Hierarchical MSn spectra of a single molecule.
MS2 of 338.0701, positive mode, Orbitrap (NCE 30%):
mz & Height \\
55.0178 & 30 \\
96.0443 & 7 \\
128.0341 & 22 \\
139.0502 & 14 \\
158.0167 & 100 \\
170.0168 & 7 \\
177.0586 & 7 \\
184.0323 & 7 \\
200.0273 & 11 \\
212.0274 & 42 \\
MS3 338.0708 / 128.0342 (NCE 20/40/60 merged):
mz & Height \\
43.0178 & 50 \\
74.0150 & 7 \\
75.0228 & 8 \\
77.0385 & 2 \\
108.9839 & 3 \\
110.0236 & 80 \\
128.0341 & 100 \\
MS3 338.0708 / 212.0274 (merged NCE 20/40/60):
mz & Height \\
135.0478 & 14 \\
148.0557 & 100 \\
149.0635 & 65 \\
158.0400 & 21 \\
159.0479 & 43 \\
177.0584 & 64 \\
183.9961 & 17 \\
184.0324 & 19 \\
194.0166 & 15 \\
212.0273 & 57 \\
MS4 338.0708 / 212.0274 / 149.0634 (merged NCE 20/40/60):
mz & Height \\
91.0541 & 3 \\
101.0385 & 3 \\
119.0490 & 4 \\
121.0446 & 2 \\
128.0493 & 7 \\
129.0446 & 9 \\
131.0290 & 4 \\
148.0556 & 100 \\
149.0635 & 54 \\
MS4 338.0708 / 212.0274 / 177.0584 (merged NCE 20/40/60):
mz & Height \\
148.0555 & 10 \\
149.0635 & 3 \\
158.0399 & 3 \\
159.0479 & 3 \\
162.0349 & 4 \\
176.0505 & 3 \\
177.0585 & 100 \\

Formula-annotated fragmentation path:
C15H14ClFN3O3+, minus C5H6N2O2 gives C10H8ClFNO+, minus CClO gives C9H8FN+
C15H14ClFN3O3+, minus C5H6N2O2 gives C10H8ClFNO+, minus Cl gives C10H8FNO+
Adduct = [M+H]+
Formula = C15H13ClFN3O3
Smiles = Cc1cc(C(=O)N2CC(C(=O)Nc3ccc(F)c(Cl)c3)C2)no1
